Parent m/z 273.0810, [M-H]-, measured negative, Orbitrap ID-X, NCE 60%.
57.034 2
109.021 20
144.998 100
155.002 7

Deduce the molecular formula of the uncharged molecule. C12H16ClFN2O2
Give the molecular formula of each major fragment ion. 144.998 C5H3ClFN2-; 109.021 C5H2FN2-
Give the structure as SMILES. OC1(CCNc2c(F)cncc2Cl)CCOCC1
